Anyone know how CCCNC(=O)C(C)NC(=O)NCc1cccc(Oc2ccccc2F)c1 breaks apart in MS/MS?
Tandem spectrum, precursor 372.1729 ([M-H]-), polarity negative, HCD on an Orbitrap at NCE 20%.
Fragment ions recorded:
129.1027/1.00 C6H13N2O-;
155.0819/0.07 C7H11N2O2-;
279.0954/0.03
